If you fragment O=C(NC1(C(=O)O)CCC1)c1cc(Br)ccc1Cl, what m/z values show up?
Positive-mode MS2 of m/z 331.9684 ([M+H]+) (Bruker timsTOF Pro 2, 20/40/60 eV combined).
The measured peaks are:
74.0162: 2
108.9843: 3
109.9927: 9
152.9338: 3
188.9104: 31
216.9070: 100
285.9641: 30
CCS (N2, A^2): 161.9
